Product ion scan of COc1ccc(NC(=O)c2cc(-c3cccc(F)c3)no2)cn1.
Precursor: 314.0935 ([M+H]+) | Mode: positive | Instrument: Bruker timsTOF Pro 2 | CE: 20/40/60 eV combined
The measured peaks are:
tall: 136.027 [C6H4N2O2+] 151.051 314.094 [C16H13FN3O3+]
medium: 91.030 108.032 [C5H4N2O+] 119.025 [C6H3N2O+] 134.041 [C8H5FN+] 135.053 162.036 [C9H5FNO+]
short: 80.038 107.030 137.072
Collision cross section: 178.9
